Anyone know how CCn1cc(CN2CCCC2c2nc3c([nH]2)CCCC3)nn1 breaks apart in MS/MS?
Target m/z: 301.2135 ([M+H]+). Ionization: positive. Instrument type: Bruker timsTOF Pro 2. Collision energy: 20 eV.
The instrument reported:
179.1299 100 C9H15N4+
301.2140 57 C16H25N6+
123.0921 21 C7H11N2+
175.1236 5 C11H15N2+
163.1239 5 C10H15N2+
110.0719 4 C5H8N3+
